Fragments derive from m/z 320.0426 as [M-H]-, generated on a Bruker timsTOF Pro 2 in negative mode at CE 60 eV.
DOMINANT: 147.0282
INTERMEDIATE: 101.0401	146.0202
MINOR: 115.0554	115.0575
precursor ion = C15H14NO3S2-
fragments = 147.0282 C9H7S-; 146.0202 C9H6S-
formula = C15H15NO3S2
rdbe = 9
smiles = Cc1c(C(=O)NC2(C(=O)O)CCSC2)sc2ccccc12
